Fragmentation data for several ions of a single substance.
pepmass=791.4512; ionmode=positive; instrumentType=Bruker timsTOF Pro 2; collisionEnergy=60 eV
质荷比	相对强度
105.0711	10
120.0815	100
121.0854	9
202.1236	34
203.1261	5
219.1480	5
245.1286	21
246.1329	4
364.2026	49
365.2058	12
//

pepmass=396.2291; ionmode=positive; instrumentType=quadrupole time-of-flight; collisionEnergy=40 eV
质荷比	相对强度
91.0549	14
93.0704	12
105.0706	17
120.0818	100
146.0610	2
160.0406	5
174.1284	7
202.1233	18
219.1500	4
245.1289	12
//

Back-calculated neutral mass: 395.2220 from 791.4512 as [2M+H]+; 395.2218 from 396.2291 as [M+H]+.
Give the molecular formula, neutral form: C23H29N3O3. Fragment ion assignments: from the [M+H]+ precursor, 245.1289 C14H17N2O2+; 202.1233 C13H16NO+; 120.0818 C8H10N+; 105.0706 C8H9+; 91.0549 C7H7+. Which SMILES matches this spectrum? COCc1ccccc1CNC(=O)NCc1ccc(C(=O)N2CCCCC2)cc1. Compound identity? 3-{[2-(methoxymethyl)phenyl]methyl}-1-{[4-(piperidine-1-carbonyl)phenyl]methyl}urea.
